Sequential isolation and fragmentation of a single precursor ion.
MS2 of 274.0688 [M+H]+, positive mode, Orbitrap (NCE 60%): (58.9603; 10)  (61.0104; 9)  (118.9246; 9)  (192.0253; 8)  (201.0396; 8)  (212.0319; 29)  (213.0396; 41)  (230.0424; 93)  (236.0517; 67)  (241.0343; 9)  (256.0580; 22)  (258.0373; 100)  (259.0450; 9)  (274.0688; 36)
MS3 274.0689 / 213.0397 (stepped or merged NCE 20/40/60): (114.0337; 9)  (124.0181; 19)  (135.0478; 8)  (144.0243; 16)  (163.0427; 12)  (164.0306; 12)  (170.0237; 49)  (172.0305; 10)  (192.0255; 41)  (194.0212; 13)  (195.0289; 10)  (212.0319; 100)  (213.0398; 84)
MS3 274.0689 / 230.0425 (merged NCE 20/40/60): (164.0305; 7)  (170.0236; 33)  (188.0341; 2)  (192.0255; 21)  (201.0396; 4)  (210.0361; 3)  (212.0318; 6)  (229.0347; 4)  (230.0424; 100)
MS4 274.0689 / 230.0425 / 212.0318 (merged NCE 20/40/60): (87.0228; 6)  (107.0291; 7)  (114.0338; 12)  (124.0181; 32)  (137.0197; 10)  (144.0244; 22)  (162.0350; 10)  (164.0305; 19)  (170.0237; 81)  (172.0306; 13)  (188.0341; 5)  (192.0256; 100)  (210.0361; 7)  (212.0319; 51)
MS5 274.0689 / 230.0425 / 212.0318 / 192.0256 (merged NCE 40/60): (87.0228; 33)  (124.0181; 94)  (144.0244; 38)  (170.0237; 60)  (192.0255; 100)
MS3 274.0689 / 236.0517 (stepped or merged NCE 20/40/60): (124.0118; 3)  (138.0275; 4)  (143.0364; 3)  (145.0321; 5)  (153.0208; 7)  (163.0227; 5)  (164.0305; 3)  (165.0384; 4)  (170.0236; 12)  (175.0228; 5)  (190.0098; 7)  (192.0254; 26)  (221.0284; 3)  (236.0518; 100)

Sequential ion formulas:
C12H11F3NO3+, minus C2H5O2 gives C10H6F3NO+
C12H11F3NO3+, minus C2H4O gives C10H7F3NO2+, minus H2O gives C10H5F3NO+, minus FH gives C10H4F2NO+
C12H11F3NO3+, minus FH3O gives C12H8F2NO2+
Candidate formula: C12H10F3NO3. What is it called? 6,7-Dimethoxy-4-(trifluoromethyl)quinolin-2(1H)-one. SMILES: c1(=O)cc(C(F)(F)F)c2cc(OC)c(OC)cc2[nH]1.
